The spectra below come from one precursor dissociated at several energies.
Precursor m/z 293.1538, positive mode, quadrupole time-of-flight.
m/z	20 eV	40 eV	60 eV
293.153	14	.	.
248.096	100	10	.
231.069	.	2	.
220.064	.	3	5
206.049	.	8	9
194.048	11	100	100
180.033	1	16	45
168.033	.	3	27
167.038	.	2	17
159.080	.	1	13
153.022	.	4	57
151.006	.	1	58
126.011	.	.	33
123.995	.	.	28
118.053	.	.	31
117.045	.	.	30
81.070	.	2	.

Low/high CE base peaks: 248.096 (C13H15ClN3+) / 194.048 (C9H9ClN3+).
Question: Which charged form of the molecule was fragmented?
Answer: [M+H]+
Question: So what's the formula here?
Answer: C15H21ClN4
Question: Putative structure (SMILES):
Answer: Cc1c(Cl)cnc(N2CCCC(N(C)C)CC2)c1C#N
